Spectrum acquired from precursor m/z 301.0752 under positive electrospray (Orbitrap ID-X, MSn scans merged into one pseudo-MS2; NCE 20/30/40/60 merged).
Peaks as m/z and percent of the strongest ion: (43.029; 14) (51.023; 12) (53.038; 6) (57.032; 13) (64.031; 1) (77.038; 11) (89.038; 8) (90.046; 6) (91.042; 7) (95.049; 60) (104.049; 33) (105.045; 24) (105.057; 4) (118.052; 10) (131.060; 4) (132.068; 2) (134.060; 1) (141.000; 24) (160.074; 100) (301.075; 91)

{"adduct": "[M+H]+", "neutral_mass": "300.0681", "formula": "C14H12N4O2S", "rdbe": "11", "smiles": "Nc1nc(-c2ccccc2)nn1S(=O)(=O)c1ccccc1"}
